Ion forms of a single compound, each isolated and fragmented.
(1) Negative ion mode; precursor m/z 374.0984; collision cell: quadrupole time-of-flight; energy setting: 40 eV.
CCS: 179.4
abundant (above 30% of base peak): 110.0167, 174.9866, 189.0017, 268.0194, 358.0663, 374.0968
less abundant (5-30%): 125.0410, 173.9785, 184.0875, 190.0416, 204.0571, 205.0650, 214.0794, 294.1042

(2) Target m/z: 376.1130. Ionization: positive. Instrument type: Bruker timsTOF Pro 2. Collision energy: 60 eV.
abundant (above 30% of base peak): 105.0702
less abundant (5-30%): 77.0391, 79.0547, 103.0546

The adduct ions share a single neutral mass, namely 375.1057 from 374.0984 as [M-H]-, 375.1057 from 376.1130 as [M+H]+.
Identify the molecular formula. C18H18FN3O3S. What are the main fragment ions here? from the [M-H]- precursor, 358.0663 C17H13FN3O3S-, 268.0194 C10H7FN3O3S-, 184.0875 C11H10N3-, 174.9866 C6H4FO3S-, 125.0410 C7H6FO-. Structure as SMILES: n1ccc(NS(=O)(=O)c2ccc(F)c(OC)c2)n1Cc1ccc(C)cc1.
